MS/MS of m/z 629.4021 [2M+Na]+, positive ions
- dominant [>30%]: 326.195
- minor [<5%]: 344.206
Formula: C16H25N5O. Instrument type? Bruker timsTOF Pro 2. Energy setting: 40 eV. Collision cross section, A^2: 273.4.
